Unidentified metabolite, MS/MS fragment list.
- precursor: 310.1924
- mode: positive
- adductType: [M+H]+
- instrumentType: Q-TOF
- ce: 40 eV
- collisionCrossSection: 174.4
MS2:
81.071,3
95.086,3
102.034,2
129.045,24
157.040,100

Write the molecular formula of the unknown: C19H23N3O. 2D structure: C(C)(C)C1N(C(=O)c2cccc3nccnc23)CC12CCCC2.
